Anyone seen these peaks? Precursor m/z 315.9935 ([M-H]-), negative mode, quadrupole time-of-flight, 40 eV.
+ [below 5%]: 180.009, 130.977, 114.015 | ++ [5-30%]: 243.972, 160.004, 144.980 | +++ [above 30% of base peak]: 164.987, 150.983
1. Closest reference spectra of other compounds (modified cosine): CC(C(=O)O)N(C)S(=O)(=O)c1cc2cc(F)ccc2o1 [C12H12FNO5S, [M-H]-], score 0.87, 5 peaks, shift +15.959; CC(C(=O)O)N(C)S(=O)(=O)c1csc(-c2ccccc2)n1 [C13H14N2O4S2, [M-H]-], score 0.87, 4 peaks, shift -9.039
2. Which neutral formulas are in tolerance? C9H10F3NO4S2 (+1.4 ppm), C9H5F2N5O4S (-7.1 ppm), C8H10Cl2FN3O5 (+8.3 ppm); 72 CHNOPSFCl formulas within 10 ppm
3. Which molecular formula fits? C9H10F3NO4S2
4. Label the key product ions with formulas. 243.972 C6H5F3NO2S2-; 150.983 C5H2F3S-; 130.977 C5HF2S-
5. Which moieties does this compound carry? carboxylic acid, sulfonamide, thiophene, trifluoromethyl
6. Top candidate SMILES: CN(CCC(=O)O)S(=O)(=O)c1ccc(C(F)(F)F)s1
